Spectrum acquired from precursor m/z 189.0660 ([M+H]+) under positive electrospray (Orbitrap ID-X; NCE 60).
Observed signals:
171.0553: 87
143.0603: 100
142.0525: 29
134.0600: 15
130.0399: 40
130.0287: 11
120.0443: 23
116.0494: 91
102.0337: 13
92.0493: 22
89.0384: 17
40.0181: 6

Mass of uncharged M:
188.0586
Possible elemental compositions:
C10H8N2O2 (+0.8 ppm), C7H12ClF3 (+4.0 ppm), C5H11F3N2S (-4.2 ppm)
Best-fit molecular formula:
C10H8N2O2
Fragment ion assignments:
171.0553 C10H7N2O+; 143.0603 C9H7N2+; 142.0525 C9H6N2+; 89.0384 C7H5+
Total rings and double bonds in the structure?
8
Present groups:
carboxylic acid; benzene ring; imidazole
Propose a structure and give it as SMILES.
O=C(O)c1ccccc1-c1ncc[nH]1
Name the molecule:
2-(1H-imidazol-2-yl)benzoic acid
